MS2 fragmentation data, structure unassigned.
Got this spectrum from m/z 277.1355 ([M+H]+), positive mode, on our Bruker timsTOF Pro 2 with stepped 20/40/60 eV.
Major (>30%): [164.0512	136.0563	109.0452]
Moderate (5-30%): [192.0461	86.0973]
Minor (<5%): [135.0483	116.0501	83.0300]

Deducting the [M+H]+ adduct from the precursor gives 277.1355 - 1.0073 = 276.1282 Da.
Accurate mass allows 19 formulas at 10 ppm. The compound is C15H17FN2O2 (+3.0 ppm, 8 rings plus double bonds).
Product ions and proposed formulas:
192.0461 C10H7FNO2+, loss of C5H11N
164.0512 C9H7FNO+, loss of C6H11NO
136.0563 C8H7FN+, loss of C7H11NO2
109.0452 C7H6F+, loss of C8H12N2O2; fluorobenzyl
86.0973 C5H12N+, loss of C10H6FNO2
Rough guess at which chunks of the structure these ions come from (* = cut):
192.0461 *C(=O)CN1C(=O)Cc2cc(F)ccc21
164.0512 *CN1C(=O)Cc2cc(F)ccc21
109.0452 *Cc1cc(F)ccc1*
86.0973 *NC1CC1(C)C
Output: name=N-[(1S)-2,2-dimethylcyclopropyl]-2-(5-fluoro-2-oxo-2,3-dihydro-1H-indol-1-yl)acetamide; formula=C15H17FN2O2; smiles=CC1(C)CC1NC(=O)CN1C(=O)Cc2cc(F)ccc21
A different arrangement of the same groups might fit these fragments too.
